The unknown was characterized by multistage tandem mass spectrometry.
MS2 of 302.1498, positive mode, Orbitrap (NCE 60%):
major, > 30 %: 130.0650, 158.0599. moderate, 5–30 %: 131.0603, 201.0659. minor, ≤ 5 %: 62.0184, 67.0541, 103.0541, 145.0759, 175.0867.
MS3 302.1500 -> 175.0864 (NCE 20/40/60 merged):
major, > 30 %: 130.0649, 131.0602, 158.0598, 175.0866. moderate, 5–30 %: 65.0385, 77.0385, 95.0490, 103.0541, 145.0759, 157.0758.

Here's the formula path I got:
C16H20N3O3+ -(C6H9NO2)-> C10H11N2O+
Adduct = [M+H]+
Formula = C16H19N3O3
Smiles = O=C(NCc1cccnc1-c1ccco1)NC1CCOCC1
